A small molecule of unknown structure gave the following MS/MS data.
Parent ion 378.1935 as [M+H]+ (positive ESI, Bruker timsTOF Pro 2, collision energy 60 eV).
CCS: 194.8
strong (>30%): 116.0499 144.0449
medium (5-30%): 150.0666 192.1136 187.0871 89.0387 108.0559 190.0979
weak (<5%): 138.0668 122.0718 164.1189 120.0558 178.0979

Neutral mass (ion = [M+H]+): 378.1935 - 1.0073 = 377.1862 Da.
Taking C21H23N5O2 from the 60 candidates at 10 ppm (+2.8 ppm error, RDBE 13).
So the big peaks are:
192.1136 C10H14N3O+, loss of C11H10N2O
190.0979 C10H12N3O+, loss of C11H12N2O
187.0871 C11H11N2O+, loss of C10H13N3O
150.0666 C7H8N3O+, loss of C14H16N2O
144.0449 C9H6NO+, loss of C12H18N4O
116.0499 C8H6N+, loss of C13H18N4O2
108.0559 C5H6N3+, loss of C16H18N2O2
Cleavage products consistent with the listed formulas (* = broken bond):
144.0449 *C(=O)c1ccc2[nH]ccc2c1
116.0499 *c1ccc2[nH]ccc2c1
What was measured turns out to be O=C(c1ccc2[nH]ccc2c1)N1CCOC(c2ccnc(N3CCCC3)n2)C1, i.e. C21H23N5O2.
